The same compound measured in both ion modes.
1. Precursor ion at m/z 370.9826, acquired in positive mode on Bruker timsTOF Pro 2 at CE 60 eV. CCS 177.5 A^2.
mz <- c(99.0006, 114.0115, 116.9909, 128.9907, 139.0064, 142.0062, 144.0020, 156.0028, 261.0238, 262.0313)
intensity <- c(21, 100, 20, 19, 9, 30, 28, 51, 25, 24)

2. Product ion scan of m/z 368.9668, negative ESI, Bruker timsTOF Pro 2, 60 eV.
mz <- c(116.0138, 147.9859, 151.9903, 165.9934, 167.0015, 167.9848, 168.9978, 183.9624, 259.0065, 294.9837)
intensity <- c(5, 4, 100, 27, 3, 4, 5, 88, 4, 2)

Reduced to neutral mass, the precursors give 369.9753 from 370.9826 as [M+H]+, 369.9741 from 368.9668 as [M-H]-.
Formula: C15H9Cl2FN2O2S
Fragments: from the [M+H]+ precursor, 128.9907 C6H3ClF+
Smiles: O=C(CSc1nc2cc(Cl)ccc2o1)Nc1ccc(F)cc1Cl
